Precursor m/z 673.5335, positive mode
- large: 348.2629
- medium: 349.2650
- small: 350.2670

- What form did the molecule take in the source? [2M+Na]+
- Formula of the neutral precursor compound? C18H35N3O2
- Fragment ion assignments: 348.2629 C18H35N3NaO2+
- Degrees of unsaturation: 3
- MS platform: Bruker timsTOF Pro 2
- Collision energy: 40 eV
- CCS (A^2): 253.7
